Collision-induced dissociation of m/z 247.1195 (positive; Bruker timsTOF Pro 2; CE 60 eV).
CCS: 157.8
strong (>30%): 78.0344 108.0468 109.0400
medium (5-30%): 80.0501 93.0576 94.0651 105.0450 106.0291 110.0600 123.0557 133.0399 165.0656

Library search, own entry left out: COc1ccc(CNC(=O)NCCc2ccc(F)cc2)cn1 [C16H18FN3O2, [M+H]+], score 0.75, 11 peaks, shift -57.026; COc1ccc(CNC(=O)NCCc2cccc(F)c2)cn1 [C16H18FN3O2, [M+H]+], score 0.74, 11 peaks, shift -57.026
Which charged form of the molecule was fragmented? [M+H]+
Top-ranked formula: C12H14N4O2
Structural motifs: amide, methoxy, pyridine, pyrazole
Which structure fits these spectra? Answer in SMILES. COc1ccc(CNC(=O)c2cc(C)n[nH]2)cn1
Which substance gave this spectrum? N-[(6-methoxypyridin-3-yl)methyl]-3-methyl-1H-pyrazole-5-carboxamide
